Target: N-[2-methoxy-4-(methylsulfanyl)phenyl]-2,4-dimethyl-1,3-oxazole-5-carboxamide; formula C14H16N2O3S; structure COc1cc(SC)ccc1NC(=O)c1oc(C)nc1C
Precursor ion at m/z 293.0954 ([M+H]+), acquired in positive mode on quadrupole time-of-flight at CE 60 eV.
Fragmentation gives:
{"mz": [91.0421, 93.0577, 97.0528, 98.0604, 116.0503, 124.0218, 126.0378, 129.0576, 130.0655, 134.0060, 140.0162, 144.0447, 148.0394, 154.0329, 158.0601, 162.0553, 165.9962, 166.0326, 176.0166, 180.0119],
 "I": [22, 58, 53, 100, 29, 69, 21, 25, 60, 30, 28, 19, 30, 19, 40, 28, 26, 21, 50, 47]}
